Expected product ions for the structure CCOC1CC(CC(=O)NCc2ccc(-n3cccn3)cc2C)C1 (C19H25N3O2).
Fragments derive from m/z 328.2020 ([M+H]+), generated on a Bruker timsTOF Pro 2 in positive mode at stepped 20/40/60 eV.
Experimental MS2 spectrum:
117.0678 (2), 128.0631 (5), 144.0814 (4, C10H10N+), 156.0694 (2, C10H8N2+), 159.0928 (7, C10H11N2+), 171.0931 (100, C11H11N2+), 282.1614 (2, C17H20N3O+)
